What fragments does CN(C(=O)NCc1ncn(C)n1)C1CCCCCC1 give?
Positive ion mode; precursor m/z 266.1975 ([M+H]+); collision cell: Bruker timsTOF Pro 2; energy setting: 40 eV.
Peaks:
LARGE (>30%): 96.056 [C4H6N3+],97.102 [C7H13+]
MEDIUM (5-30%): 113.083 [C4H9N4+],139.062 [C5H7N4O+]
SMALL (<5%): 128.143 [C8H18N+],154.123 [C9H16NO+]
CCS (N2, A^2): 165.2
